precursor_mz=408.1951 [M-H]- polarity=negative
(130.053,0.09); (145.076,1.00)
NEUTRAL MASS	409.2026
FORMULA	C21H24FN7O
NAME	4-[1-(3-ETHYLPHENYL)-1H-1,2,3,4-TETRAZOL-5-YL]-N-(3-FLUORO-4-METHYLPHENYL)PIPERAZINE-1-CARBOXAMIDE
SMILES	CCc1cccc(-n2nnnc2N2CCN(C(=O)Nc3ccc(C)c(F)c3)CC2)c1
INSTRUMENT	Orbitrap ID-X
COLLISION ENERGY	NCE 60%
